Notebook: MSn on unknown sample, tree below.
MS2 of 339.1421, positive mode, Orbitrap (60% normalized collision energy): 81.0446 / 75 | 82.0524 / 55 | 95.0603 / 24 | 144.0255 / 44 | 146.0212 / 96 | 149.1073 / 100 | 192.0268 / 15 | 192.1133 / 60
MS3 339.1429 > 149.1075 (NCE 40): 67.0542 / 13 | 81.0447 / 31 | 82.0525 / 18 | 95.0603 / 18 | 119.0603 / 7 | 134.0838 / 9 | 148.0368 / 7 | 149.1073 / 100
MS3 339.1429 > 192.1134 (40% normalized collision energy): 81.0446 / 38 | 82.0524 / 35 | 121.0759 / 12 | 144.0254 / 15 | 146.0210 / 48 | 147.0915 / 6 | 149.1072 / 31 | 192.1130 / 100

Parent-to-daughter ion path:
C16H18F3N4O+ -(C7H5F3N2O)-> C9H13N2+
C16H18F3N4O+ -(C6H4F3N)-> C10H14N3O+
{"adduct": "[M+H]+", "formula": "C16H17F3N4O", "smiles": "O=C(c1ncccc1C(F)(F)F)N1CCC(Cc2ncc[nH]2)CC1"}
